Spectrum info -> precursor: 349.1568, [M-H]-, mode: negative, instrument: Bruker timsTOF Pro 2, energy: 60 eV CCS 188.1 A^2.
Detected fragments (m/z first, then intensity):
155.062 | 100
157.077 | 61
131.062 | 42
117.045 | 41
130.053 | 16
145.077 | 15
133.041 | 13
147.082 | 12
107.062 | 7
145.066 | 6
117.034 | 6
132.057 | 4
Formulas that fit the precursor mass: C21H22N2O3 (+3.0 ppm), C11H20F6N6 (-3.7 ppm), C11H26N8OS2 (-8.6 ppm); 56 CHNOPSFCl formulas within 10 ppm. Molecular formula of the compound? C21H22N2O3. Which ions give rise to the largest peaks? 157.077 C10H9N2-, 155.062 C10H7N2-, 131.062 C8H7N2-. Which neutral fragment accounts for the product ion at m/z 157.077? C11H12O3. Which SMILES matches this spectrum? N(C(=O)CC1CCOc2ccccc21)c1ccccc1N1CCCC1=O.
